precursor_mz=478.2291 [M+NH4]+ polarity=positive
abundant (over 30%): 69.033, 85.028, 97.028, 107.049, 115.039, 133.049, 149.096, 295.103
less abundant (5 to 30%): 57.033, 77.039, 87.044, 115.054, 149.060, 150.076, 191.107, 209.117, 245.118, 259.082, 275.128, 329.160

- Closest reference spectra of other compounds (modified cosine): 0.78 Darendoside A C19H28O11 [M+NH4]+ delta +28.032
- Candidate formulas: C31H25FN2O (+0.4 ppm), C21H32O11 (+1.8 ppm), C15H30F6N4O3S (+2.2 ppm), C19H34F2O8S (+2.2 ppm); 104 CHNOPSFCl formulas within 5 ppm
- Which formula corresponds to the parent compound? C21H32O11
- Key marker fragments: 107.049 = hydroxybenzyl, 77.039 = phenyl
- State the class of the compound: Fatty acyl glycosides
- Structure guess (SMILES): CC(CCc1ccc(O)cc1)OC1OC(COC2OCC(O)(CO)C2O)C(O)C(O)C1O
- Where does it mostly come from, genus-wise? Betula
- Instrument: Orbitrap ID-X, MSn scans merged into one pseudo-MS2
- Collision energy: merged NCE 15/20/40/60
